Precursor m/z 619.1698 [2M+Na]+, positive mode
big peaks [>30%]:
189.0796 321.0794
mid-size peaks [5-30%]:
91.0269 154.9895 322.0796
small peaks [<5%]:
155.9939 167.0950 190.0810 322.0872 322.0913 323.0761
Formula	C12H15FN4O2S
Fragments	189.0796 C9H11FN2Na+, 91.0269 C3H4N2Na+
Groups	aniline nitrogen, sulfonamide, benzene ring, imidazole, aryl fluoride
Smiles	CCCNc1cccc(F)c1NS(=O)(=O)c1c[nH]cn1
Instrument	Bruker timsTOF Pro 2
Collision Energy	40 eV
Ccs	228.6
